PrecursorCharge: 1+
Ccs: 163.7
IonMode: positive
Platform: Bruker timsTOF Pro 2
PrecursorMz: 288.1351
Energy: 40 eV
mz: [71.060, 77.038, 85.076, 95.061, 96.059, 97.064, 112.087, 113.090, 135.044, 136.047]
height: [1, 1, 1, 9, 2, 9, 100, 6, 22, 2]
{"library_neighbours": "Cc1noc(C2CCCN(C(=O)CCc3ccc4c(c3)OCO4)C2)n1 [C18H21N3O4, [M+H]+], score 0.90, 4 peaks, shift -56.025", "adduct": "[M+H]+", "neutral_mass": "287.1270", "candidate_formulas": "C13H22NO4P (-2.9 ppm), C15H17N3O3 (+2.9 ppm), C9H19F2N3O5 (-5.1 ppm); 28 CHNOPSFCl formulas within 10 ppm", "formula": "C15H17N3O3", "fragments": "135.044 C8H7O2+, 112.087 C5H10N3+, 95.061 C5H7N2+", "diagnostic_ions": "135.044 = methylenedioxybenzyl or methoxybenzoyl", "smiles": "Cc1cc(NC(=O)CCc2ccc3c(c2)OCO3)n(C)n1"}
